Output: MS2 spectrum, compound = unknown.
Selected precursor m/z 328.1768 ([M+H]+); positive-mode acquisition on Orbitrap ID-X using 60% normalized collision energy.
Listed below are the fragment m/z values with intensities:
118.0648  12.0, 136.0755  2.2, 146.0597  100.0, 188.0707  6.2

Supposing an [M+H]+ ion, M works out to 328.1768 - 1.0073 = 327.1695 Da.
Neutral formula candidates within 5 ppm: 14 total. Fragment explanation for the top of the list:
C17H21N5O2 0.0 ppm, 100%
C12H22ClN9 +2.6 ppm, 15%
C14H22FN5O3 -3.5 ppm, 95%
C16H25NO6 +4.1 ppm, 12%
C17H21N5O2 explains the most fragment signal, so it is taken as the formula (0.0 ppm, 10 rings plus double bonds).
Fragments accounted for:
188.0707 C11H10NO2+, loss of C6H12N4
146.0597 C9H8NO+, loss of C8H14N4O
118.0648 C8H8N+, loss of C9H14N4O2
Compound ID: 1-acetyl-N-[1-(5-ethyl-1H-1,2,4-triazol-3-yl)ethyl]-2,3-dihydro-1H-indole-5-carboxamide; molecular formula C17H21N5O2; SMILES CCc1nc(C(C)NC(=O)c2ccc3c(c2)CCN3C(C)=O)n[nH]1
